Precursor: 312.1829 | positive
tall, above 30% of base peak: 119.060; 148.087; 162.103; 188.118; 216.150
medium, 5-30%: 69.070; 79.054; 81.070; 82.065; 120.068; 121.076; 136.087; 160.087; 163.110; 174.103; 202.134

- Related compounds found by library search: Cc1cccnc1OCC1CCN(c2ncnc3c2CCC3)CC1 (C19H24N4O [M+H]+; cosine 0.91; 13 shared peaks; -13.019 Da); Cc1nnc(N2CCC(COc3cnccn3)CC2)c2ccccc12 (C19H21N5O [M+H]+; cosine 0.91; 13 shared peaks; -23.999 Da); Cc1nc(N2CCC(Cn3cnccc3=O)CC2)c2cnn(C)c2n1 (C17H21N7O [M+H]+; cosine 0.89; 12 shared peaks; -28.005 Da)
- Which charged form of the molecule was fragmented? [M+H]+
- Possible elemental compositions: C14H22FN5O2 (-0.4 ppm), C16H26ClN3O (-2.6 ppm), C17H21N5O (+3.3 ppm), C13H29NO5S (-3.3 ppm), C17H29NS2 (+4.8 ppm); 10 CHNOPSFCl formulas within 5 ppm
- Formula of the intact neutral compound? C17H21N5O
- What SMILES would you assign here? c1cnc(OCC2CCN(c3ccnc(C4CC4)n3)CC2)cn1
- Exam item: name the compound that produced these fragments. 2-cyclopropyl-4-{4-[(pyrazin-2-yloxy)methyl]piperidin-1-yl}pyrimidine
- MS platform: Orbitrap ID-X
- Energy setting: 60% (normalized)
